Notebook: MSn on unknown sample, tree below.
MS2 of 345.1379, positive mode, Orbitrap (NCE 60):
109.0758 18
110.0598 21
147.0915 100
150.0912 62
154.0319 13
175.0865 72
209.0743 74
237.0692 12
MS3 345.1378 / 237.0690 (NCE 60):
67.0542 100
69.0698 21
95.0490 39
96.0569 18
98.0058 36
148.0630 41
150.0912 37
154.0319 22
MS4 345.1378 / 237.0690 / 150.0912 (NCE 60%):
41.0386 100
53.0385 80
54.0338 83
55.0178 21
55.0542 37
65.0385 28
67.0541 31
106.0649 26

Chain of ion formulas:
C17H21N4O2S+, minus C6H8N2 gives C11H13N2O2S+
Identify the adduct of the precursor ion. [M+H]+. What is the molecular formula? C17H20N4O2S. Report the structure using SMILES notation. Cc1cccnc1NC(=O)CC1CSc2nc(C(C)C)cc(=O)n21.
